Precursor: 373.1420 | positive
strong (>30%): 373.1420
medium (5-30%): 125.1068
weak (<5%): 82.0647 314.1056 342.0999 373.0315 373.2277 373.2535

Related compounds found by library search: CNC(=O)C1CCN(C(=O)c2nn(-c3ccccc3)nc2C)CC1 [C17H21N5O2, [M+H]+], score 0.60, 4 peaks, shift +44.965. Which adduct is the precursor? [M+H]+. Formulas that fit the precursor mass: C11H25ClN6O4S (+0.2 ppm), C19H21ClN4O2 (-1.6 ppm), C17H25O7P (+2.5 ppm), C24H20O4 (-3.9 ppm); 53 CHNOPSFCl formulas within 5 ppm. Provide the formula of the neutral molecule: C19H21ClN4O2. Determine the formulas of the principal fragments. 125.1068 C7H13N2+, 82.0647 C5H8N+. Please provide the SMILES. CNC(=O)C1CCN(C(=O)c2cc(C)nc(-c3ccc(Cl)cc3)n2)CC1. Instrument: Orbitrap ID-X. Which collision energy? 15% (normalized).
